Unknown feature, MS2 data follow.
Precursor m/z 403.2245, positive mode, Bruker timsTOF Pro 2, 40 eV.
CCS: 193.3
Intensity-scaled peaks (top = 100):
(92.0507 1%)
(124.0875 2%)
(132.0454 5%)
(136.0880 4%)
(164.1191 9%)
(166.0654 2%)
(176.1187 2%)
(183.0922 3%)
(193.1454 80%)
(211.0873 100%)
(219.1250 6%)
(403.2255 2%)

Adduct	[M+H]+
Formula	C23H26N6O
Smiles	C(=O)(c1ccccc1NCc1cccnc1)N1CCCC(c2nnc3n2CCC3)C1
